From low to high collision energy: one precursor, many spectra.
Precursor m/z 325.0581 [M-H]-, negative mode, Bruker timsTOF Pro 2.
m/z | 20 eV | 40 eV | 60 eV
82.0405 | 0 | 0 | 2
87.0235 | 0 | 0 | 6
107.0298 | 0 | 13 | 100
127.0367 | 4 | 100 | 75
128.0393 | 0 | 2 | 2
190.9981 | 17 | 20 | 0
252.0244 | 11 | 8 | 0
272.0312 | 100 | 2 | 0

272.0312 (C10H8F2N3O2S-) dominates at low energy and 107.0298 (C7H4F-) at high energy.
List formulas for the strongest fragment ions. 272.0312 C10H8F2N3O2S-, 252.0244 C10H7FN3O2S-, 190.9981 C7H5F2O2S-, 127.0367 C7H5F2-, 107.0298 C7H4F-
Based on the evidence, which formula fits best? C13H12F2N4O2S
In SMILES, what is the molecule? Cc1cc(F)c(S(=O)(=O)Nc2ccn(CCC#N)n2)cc1F
